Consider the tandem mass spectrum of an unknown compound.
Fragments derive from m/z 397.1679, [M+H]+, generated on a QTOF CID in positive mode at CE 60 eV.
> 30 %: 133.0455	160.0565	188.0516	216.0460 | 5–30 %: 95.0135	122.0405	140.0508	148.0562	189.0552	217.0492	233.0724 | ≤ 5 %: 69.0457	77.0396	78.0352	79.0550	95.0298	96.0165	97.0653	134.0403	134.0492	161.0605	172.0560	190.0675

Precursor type [M+H]+; M(neutral) = 397.1679 - 1.0073 = 396.1606 Da.
formula_candidates=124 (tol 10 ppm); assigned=C21H21FN4O3; error=+2.2 ppm; rdbe=13
Fragment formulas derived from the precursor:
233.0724 C12H10FN2O2+, loss of C9H12N2O
216.0460 C12H7FNO2+, loss of C9H15N3O
188.0516 C11H7FNO+, loss of C10H15N3O2
160.0565 C10H7FN+, loss of C11H15N3O3
97.0653 C6H9O+, loss of C15H13FN4O2
95.0298 C6H4F+, loss of C15H18N4O3
69.0457 C3H5N2+, loss of C18H17FN2O3
Putative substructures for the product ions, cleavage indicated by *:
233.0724 *NC(=O)c1ccc(Oc2ccc(F)cc2)nc1
216.0460 *C(=O)c1ccc(Oc2ccc(F)cc2)nc1
188.0516 *c1ccc(Oc2ccc(F)cc2)nc1
97.0653 *CC1CC(*)C(O)C1
Solution: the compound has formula C21H21FN4O3 and SMILES O=C(NC1CC(Cn2ccnc2)CC1O)c1ccc(Oc2ccc(F)cc2)nc1.
